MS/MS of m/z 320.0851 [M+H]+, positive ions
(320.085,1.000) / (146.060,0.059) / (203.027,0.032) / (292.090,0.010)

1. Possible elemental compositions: C10H14F5N3OS (+0.2 ppm), C18H13N3OS (-0.3 ppm), C13H8F3N7 (-4.7 ppm), C12H15ClF5NO (+5.0 ppm); 32 CHNOPSFCl formulas within 5 ppm
2. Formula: C18H13N3OS
3. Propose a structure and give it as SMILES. O=c1cc(-c2ccccc2)[nH]n1-c1nc(-c2ccccc2)cs1
4. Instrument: Orbitrap ID-X
5. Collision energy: NCE 20
